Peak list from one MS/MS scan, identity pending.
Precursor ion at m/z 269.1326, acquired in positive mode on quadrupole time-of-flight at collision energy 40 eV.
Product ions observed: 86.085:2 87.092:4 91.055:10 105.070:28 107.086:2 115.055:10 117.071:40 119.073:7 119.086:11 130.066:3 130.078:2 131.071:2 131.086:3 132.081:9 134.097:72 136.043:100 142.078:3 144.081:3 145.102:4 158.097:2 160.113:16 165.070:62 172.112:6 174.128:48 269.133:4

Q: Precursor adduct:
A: [M+H]+
Q: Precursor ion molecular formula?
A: C13H21N2O2S+
Q: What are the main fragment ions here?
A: 174.128 C12H16N+, 136.043 C4H10NO2S+, 134.097 C9H12N+
Q: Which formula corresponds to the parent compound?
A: C13H20N2O2S
Q: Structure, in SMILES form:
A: CC(CNS(C)(=O)=O)N1CCc2ccccc2C1
